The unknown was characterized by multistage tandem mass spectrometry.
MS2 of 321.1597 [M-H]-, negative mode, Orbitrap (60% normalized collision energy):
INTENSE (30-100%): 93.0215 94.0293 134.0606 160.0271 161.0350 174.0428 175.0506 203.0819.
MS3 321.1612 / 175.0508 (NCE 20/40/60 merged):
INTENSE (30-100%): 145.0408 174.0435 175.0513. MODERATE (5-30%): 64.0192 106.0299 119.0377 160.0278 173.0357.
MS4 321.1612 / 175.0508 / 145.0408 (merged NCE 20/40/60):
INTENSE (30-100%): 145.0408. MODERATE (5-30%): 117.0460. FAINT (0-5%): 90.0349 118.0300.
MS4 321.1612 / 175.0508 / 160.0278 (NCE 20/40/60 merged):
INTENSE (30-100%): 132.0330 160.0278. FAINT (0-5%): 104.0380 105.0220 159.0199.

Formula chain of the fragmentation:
C20H21N2O2-, minus C11H14 gives C9H7N2O2-, minus CH2O gives C8H5N2O-
C20H21N2O2-, minus C11H14 gives C9H7N2O2-, minus CH3 gives C8H4N2O2-
Molecular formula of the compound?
C20H22N2O2
SMILES:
Cc1ccccc1C1CC(N(C(=O)c2cncc(O)c2)C2CC2)C1
